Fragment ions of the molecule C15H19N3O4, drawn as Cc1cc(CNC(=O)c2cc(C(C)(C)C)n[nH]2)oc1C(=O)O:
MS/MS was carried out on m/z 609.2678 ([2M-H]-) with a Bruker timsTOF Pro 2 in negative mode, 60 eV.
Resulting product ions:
110.0610 3 C6H8NO-
123.0928 48 C7H11N2-
148.0881 4 C8H10N3-
166.0989 21 C8H12N3O-
232.1458 2 C13H18N3O-
242.1298 2 C14H16N3O-
260.1404 100 C14H18N3O2-
304.1296 2 C15H18N3O4-
Collision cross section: 249.4
